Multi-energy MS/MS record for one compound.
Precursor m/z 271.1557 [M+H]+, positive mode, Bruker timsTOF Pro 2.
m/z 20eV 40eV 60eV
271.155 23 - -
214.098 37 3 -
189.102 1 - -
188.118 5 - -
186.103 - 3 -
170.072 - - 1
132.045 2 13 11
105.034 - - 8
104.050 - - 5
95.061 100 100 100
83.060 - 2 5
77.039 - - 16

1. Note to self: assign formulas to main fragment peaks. 214.098 C12H12N3O+, 132.045 C8H6NO+, 95.061 C5H7N2+, 77.039 C6H5+
2. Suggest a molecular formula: C15H18N4O
3. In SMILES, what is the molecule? Cn1ccnc1CNc1ccccc1C(=O)NC1CC1
